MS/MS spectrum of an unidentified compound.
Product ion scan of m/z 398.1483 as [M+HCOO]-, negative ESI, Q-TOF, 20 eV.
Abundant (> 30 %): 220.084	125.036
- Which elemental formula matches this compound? C18H19N5O3
- Give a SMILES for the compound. CNC(=O)C1Cn2c(C)nnc2CN1C(=O)c1cc2cccc(C)c2o1
